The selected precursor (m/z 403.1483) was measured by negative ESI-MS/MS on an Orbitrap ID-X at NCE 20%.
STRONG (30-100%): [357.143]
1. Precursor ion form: [M+HCOO]-
2. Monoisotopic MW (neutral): 358.1504
3. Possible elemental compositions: C11H23FN4O8 (+0.3 ppm), C13H20F2N8S (+0.4 ppm), C17H21F3N2O3 (-0.9 ppm), C20H20F2N2O2 (+2.3 ppm), C19H25ClF2O2 (-2.8 ppm); 39 CHNOPSFCl formulas within 5 ppm
4. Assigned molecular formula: C17H21F3N2O3
5. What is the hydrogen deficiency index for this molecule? 7
6. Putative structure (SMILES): FC(F)(F)c1cc(NC(C)=O)cc(C(=O)NC2CCC(CO)CC2)c1
